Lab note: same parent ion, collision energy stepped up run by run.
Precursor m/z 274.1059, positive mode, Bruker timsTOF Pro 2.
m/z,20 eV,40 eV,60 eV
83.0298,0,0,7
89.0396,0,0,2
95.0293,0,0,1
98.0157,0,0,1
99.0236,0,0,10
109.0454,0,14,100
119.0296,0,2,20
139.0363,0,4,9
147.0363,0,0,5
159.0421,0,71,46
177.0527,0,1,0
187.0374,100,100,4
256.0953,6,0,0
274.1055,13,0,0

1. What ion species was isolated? [M+H]+
2. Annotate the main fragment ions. 187.0374 C9H6F3O+, 159.0421 C8H6F3+, 119.0296 C8H4F+
3. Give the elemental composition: C13H14F3NO2
4. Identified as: 4-methyl-N-[(1s,3s)-3-hydroxycyclobutyl]-3-(trifluoromethyl)benzamide
5. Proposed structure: Cc1ccc(C(=O)NC2CC(O)C2)cc1C(F)(F)F
